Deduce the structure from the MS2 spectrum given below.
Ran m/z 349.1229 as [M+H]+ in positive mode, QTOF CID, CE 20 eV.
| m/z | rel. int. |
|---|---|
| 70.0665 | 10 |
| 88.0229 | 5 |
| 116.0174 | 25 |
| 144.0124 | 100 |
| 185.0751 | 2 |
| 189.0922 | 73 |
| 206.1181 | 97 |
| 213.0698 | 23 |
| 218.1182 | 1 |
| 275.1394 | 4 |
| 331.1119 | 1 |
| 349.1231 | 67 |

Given [M+H]+, one obtains M = 349.1229 - 1.0073 = 348.1156 Da.
Candidate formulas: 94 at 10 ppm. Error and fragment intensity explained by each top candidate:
C14H21FN2O5S +0.3 ppm, 100%
C10H20N8O2S2 +1.6 ppm, 100%
C15H17FN6OS -3.5 ppm, 99%
C17H20N2O4S +3.6 ppm, 100%
Fragment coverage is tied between C17H20N2O4S and C10H20N8O2S2; the assignment is C17H20N2O4S (+3.6 ppm, RDBE 9).
With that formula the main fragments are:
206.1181 C12H16NO2+, loss of C5H5NO2S
189.0922 C12H13O2+, loss of C5H8N2O2S
144.0124 C5H6NO2S+, loss of C12H15NO2
116.0174 C4H6NOS+, loss of C13H15NO3
70.0665 C4H8N+, loss of C13H13NO4S; pyrrolinium (proline/pyrrolidine immonium)
Identified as C1(c2ccc3c(c2)OCCO3)CCCN1C(=O)CN1CSCC1=O (molecular formula C17H20N2O4S).
